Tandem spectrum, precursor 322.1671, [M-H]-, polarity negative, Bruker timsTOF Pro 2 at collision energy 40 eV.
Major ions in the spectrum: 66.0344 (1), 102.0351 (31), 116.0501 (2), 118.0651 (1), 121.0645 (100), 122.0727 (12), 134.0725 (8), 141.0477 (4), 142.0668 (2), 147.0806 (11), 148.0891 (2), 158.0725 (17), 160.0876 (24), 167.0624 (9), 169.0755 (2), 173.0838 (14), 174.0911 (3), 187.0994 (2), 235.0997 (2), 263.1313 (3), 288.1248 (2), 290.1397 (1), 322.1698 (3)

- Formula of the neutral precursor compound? C18H21N5O
- Groups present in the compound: methoxy, tertiary amine, nitrile, benzene ring, pyrrolidine
- Structure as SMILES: COC1CC(c2nc(C3CC3)n[nH]2)N(Cc2cccc(C#N)c2)C1
- Known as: 3-{[(2S,4R)-2-(3-cyclopropyl-1H-1,2,4-triazol-5-yl)-4-methoxypyrrolidin-1-yl]methyl}benzonitrile
